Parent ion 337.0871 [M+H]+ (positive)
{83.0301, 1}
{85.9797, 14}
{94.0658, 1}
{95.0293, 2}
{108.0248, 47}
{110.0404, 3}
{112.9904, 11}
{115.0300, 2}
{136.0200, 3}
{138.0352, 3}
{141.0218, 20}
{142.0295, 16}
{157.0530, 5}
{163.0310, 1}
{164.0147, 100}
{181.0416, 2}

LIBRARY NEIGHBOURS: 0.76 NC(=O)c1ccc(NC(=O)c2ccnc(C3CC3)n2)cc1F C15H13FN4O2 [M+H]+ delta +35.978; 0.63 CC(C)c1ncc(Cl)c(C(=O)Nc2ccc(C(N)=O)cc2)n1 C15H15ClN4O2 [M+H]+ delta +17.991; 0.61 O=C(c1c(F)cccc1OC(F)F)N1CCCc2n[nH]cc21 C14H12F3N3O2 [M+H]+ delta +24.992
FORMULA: C15H14ClFN4O2
NAME: N-(4-carbamoyl-3-fluorophenyl)-5-chloro-2-(propan-2-yl)pyrimidine-4-carboxamide
SMILES: CC(C)c1ncc(Cl)c(C(=O)Nc2ccc(C(N)=O)c(F)c2)n1
INSTRUMENT: Bruker timsTOF Pro 2
COLLISION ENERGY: 60 eV
CCS: 182.5
